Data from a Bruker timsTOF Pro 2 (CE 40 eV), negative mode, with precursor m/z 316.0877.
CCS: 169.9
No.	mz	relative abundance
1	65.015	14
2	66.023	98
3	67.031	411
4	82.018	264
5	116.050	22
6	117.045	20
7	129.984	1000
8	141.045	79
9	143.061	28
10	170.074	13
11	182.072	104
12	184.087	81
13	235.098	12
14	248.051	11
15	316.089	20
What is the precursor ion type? [M-H]-. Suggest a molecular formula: C14H15N5O2S. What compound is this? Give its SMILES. Cc1cc(C)n(-c2ccccc2NS(=O)(=O)c2cn[nH]c2)n1.
